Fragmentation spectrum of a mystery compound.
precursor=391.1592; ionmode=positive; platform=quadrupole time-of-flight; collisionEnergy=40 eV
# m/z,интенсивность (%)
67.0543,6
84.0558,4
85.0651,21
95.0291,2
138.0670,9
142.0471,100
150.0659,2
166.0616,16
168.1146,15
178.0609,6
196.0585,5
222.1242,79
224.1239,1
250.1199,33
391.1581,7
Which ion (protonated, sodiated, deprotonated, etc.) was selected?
[M+H]+
Neutral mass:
390.1503
Composition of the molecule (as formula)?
C19H20F2N4O3
Double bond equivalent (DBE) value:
11
Proposed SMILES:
c1nn(CC2CCCO2)cc1NC(=O)C1CC(=O)N(c2ccc(F)cc2F)C1
